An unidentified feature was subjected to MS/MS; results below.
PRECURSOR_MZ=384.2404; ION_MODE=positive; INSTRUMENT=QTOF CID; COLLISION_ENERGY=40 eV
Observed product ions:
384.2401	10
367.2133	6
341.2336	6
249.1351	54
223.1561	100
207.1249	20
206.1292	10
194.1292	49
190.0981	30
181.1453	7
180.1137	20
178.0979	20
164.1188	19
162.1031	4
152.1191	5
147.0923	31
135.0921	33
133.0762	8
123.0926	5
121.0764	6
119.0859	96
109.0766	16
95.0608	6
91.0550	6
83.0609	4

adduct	[M+H]+
precursor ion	C21H30N5O2+
fragments	249.1351 C12H17N4O2+; 223.1561 C11H19N4O+; 119.0859 C9H11+
formula	C21H29N5O2
smiles	CCc1cccc(CNC(=O)N2CC(CNC(C)=O)C(c3cncn3C)C2)c1
